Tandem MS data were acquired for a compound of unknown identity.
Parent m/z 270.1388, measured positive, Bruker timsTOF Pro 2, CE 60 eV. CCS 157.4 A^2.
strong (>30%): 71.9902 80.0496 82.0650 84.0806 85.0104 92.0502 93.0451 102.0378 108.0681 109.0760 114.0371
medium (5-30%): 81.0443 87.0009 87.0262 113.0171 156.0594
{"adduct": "[M+H]+", "fragments": "109.0760 C6H9N2+; 108.0681 C6H8N2+; 82.0650 C5H8N+", "diagnostic_ions": "84.0806 = tetrahydropyridinium (piperidine type)", "formula": "C11H19N5OS", "groups": "urea; piperidine", "smiles": "C1C(Nc2nc(C(C)C)ns2)CCCN1C(N)=O"}
